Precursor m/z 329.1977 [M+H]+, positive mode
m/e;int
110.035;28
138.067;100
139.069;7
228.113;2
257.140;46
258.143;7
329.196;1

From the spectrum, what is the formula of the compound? C18H24N4O2. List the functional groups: amide; benzene ring; morpholine. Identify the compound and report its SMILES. CCn1nc(C)c(C(=O)N2CC(c3ccccc3)OCC2(C)C)n1. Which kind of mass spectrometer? Bruker timsTOF Pro 2. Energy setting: 20/40/60 eV combined. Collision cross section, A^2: 263.6.
